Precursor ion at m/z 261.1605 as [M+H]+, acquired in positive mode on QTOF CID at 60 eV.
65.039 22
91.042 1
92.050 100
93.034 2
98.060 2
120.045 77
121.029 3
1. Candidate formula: C15H20N2O2
2. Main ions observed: 120.045 C7H6NO+; 92.050 C6H6N+
3. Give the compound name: N-[4-(pyrrolidine-1-carbonyl)phenyl]butanamide
4. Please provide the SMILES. N(C(=O)CCC)c1ccc(C(=O)N2CCCC2)cc1
